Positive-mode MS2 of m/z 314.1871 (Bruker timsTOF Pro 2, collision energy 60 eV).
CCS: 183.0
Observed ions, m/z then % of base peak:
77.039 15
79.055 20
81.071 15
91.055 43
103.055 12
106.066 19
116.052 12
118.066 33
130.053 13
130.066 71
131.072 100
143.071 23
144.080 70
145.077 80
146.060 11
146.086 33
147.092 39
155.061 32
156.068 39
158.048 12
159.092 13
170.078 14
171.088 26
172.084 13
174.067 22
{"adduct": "[M+H]+", "formula": "C18H23N3O2", "smiles": "C(=O)(Nc1cc(C)n(-c2ccc(C)cc2)n1)C(C)(O)C1CCC1"}
